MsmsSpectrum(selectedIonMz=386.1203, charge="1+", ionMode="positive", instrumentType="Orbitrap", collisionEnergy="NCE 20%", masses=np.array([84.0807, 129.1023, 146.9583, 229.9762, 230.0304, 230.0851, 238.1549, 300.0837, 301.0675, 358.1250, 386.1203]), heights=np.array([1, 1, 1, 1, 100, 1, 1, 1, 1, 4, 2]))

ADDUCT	[M+H]+
NEUTRAL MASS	385.1130
CANDIDATE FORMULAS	C16H23N3O4S2 (+0.1 ppm), C10H22F3N3O7S (-0.1 ppm), C15H21FN5O2PS (-1.9 ppm), C17H19N7S2 (-3.4 ppm), C14H28NO5PS2 (-4.2 ppm); 66 CHNOPSFCl formulas within 5 ppm
FORMULA	C16H23N3O4S2
PRECURSOR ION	C16H24N3O4S2+
FRAGMENTS	358.1250 C15H24N3O3S2+, 230.0304 C9H12NO2S2+
SMILES	CC1(C)C(=O)NCCN1C(=O)C1CCCCN1S(=O)(=O)c1cccs1
